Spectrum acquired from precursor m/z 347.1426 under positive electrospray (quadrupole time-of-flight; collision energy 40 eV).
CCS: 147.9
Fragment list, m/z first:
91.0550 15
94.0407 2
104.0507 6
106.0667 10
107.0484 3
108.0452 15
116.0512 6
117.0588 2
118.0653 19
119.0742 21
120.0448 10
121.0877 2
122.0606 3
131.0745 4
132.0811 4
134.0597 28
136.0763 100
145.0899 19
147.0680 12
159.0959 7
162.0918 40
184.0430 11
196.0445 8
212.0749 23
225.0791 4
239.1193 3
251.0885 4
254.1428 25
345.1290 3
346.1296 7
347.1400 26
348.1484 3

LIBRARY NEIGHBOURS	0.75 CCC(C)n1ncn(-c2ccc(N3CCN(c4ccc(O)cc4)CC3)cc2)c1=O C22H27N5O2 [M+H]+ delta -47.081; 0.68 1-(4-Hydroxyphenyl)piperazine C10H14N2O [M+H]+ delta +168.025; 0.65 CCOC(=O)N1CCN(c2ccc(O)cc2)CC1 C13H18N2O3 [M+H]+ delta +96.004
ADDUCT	[M+H]+
CANDIDATE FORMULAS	C18H22N2O3S (+0.6 ppm), C15H29ClF2S2 (-4.1 ppm), C15H20F6O2 (-4.1 ppm), C11H27N2O6PS (+7.5 ppm); 76 CHNOPSFCl formulas within 10 ppm
FORMULA	C18H22N2O3S
FRAGMENTS	162.0918 C10H12NO+; 136.0763 C8H10NO+; 134.0597 C8H8NO+
GROUPS	sulfone, phenol, aniline nitrogen, benzene ring, piperazine
SMILES	CCS(=O)(=O)c1ccc(N2CCN(c3ccc(O)cc3)CC2)cc1
